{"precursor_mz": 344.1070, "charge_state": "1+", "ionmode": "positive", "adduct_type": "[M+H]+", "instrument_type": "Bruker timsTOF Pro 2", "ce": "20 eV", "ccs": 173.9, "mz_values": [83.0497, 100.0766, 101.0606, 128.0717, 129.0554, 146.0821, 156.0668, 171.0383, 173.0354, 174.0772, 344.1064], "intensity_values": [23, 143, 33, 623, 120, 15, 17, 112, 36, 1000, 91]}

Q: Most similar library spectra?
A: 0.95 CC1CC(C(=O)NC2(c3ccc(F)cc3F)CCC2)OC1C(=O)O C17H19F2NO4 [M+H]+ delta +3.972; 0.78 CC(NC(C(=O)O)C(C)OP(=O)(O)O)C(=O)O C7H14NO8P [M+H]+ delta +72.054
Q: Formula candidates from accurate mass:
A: C15H11F2N7O (+1.2 ppm), C16H19ClFNO4 (+3.1 ppm), C16H20Cl2FN3 (-6.1 ppm), C13H23ClFNO4S (-6.7 ppm), C17H20ClF2NS (+7.0 ppm); 77 CHNOPSFCl formulas within 10 ppm
Q: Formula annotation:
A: C16H19ClFNO4
Q: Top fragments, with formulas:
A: 174.0772 C7H12NO4+, 128.0717 C6H10NO2+, 100.0766 C5H10NO+
Q: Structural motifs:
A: carboxylic acid, amide, benzene ring, aryl fluoride, aryl chloride
Q: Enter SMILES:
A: CC1CC(C(=O)NC(C)(C)c2cccc(Cl)c2F)OC1C(=O)O
